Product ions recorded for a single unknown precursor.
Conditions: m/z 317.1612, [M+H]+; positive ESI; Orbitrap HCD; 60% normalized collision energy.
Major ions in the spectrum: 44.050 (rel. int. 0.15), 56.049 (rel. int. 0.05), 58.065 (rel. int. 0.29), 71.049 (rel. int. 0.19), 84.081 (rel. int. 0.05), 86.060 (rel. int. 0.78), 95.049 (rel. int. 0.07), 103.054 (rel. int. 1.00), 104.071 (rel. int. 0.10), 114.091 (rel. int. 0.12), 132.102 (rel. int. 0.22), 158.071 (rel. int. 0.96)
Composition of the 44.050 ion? C2H6N+. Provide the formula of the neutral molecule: C16H20N4O3. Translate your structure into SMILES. O=C(Cc1cnn(-c2ccccc2)n1)N1CCOCC1CCO.
